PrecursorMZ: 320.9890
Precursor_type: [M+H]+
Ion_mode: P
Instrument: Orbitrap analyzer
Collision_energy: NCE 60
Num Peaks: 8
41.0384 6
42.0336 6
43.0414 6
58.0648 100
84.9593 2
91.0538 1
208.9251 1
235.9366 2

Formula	C10H10FIN2O
Name	1-Cyclopropyl-3-(2-fluoro-4-iodophenyl)urea
Smiles	O=C(Nc1ccc(I)cc1F)NC1CC1
